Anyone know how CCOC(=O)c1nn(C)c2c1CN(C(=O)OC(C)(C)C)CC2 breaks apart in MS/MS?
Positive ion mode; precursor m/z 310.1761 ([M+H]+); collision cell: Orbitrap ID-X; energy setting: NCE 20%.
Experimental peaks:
(208.072 8) = C9H10N3O3+;(226.082 100) = C9H12N3O4+;(254.114 37) = C11H16N3O4+
